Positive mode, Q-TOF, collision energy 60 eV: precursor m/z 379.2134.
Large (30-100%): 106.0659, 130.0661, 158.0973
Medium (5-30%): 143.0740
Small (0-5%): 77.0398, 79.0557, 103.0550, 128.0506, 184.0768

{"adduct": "[M+H]+", "candidate_formulas": "C13H28FN8O2P (+1.2 ppm), C22H26N4O2 (+1.4 ppm), C14H31ClN8S (-5.2 ppm), C22H31FO2S (+8.6 ppm); 52 CHNOPSFCl formulas within 10 ppm", "formula": "C22H26N4O2", "diagnostic_ions": "130.0661 = indolylmethyl (quinolinium); 77.0398 = phenyl", "rdbe": "12", "smiles": "CCNC(=O)NCc1ccc(NC(=O)Cc2cn(CC)c3ccccc23)cc1"}
